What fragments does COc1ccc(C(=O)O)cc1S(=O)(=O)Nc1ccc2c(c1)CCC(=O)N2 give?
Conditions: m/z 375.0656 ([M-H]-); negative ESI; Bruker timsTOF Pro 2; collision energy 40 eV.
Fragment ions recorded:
Strong, over 30%: 121.030 [C7H5O2-]; 161.072 [C9H9N2O-]. Medium, 5 to 30%: 77.041 [C6H5-]; 107.051 [C7H7O-]; 171.012 [C7H7O3S-]. Weak, up to 5%: 105.034 [C7H5O-]; 160.063; 215.001 [C8H7O5S-].
Collision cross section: 184.9
